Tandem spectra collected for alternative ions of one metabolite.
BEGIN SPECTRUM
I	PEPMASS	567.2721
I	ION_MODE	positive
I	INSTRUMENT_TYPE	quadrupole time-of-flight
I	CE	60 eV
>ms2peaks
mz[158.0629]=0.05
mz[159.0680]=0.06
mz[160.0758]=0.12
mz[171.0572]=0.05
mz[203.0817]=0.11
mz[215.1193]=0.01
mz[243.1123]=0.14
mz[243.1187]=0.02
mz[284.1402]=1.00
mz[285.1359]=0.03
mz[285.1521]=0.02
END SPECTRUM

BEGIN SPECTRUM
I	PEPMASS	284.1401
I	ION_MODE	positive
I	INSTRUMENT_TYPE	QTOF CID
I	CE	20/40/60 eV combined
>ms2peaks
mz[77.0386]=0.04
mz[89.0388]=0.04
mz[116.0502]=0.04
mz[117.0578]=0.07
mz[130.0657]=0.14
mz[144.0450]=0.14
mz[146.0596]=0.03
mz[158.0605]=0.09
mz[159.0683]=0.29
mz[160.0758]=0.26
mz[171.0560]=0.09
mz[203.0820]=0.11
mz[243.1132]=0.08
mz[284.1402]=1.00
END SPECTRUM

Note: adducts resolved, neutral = 283.1324 from 567.2721 as [2M+H]+; 283.1328 from 284.1401 as [M+H]+.
Formula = C16H17N3O2
Fragments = from the [M+H]+ precursor, 203.0820 C11H11N2O2+; 160.0758 C10H10NO+; 159.0683 C10H9NO+; 144.0450 C9H6NO+; 130.0657 C9H8N+
Smiles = CCC(CC#N)NC(=O)c1cc(=O)c2ccccc2n1C
Name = N-(1-cyanobutan-2-yl)-1-methyl-4-oxo-1,4-dihydroquinoline-2-carboxamide
